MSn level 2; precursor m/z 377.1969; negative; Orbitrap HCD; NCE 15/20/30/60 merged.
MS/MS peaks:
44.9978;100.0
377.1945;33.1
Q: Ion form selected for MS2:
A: [M+HCOO]-
Q: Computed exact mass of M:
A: 332.1988
Q: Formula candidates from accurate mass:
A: C20H28O4 (-0.2 ppm), C10H26F2N6O4 (+1.0 ppm), C13H28N6O2S (-2.3 ppm), C21H24N4 (-4.2 ppm); 13 CHNOPSFCl formulas within 5 ppm
Q: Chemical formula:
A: C20H28O4
Q: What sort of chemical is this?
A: Terpene lactones
Q: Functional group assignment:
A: lactone; alcohol
Q: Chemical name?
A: 7beta,18-Dihydroxykaurenolide
Q: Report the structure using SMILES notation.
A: C=C1CC23CC1CCC2C1(C)CCCC2(CO)C(=O)OC(C21)C3O
